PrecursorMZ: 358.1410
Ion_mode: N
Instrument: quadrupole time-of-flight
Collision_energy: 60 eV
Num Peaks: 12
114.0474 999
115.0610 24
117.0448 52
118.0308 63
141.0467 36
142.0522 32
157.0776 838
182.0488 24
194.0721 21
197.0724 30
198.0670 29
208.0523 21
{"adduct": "[M-H]-", "formula": "C18H21N3O5", "smiles": "COc1ccccc1-c1nn(C)cc1C(=O)N1CCOC(CC(=O)O)C1", "name": "2-{4-[3-(2-methoxyphenyl)-1-methyl-1H-pyrazole-4-carbonyl]morpholin-2-yl}acetic acid"}
